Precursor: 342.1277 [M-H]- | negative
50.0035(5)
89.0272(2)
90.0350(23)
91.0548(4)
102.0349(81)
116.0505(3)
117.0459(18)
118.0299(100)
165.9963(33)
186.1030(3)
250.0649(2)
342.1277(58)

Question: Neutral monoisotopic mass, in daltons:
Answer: 343.1354
Question: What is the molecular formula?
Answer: C18H21N3O2S
Question: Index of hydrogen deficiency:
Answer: 10
Question: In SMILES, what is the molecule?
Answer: CN(C)CC(Cc1ccccc1)NS(=O)(=O)c1ccc(C#N)cc1
Question: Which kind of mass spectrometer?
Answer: Orbitrap ID-X, MSn scans merged into one pseudo-MS2
Question: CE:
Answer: NCE 20/40/45/60 merged
